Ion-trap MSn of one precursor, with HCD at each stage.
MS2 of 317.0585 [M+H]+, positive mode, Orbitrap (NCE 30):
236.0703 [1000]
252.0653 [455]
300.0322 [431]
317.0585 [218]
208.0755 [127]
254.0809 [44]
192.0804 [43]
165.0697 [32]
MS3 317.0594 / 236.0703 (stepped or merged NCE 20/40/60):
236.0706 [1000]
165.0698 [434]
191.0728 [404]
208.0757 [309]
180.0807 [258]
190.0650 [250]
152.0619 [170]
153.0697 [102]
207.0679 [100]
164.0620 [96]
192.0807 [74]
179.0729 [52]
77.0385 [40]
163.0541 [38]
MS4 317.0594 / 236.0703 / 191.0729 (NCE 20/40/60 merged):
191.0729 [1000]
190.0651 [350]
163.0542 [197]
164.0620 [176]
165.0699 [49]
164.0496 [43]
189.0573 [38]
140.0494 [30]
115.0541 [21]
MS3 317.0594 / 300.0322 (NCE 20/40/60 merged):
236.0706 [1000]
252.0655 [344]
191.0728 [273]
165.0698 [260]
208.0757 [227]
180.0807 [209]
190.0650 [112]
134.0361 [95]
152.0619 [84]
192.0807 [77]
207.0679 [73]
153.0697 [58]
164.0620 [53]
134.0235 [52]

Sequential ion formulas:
C15H13N2O4S+, minus H3NO2S gives C15H10NO2+, minus CHO2 gives C14H9N+
C15H13N2O4S+, minus H3N gives C15H10NO4S+
Q: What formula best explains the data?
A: C15H12N2O4S
Q: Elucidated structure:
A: NS(=O)(=O)c1ccc(Nc2cc(=O)oc3ccccc23)cc1
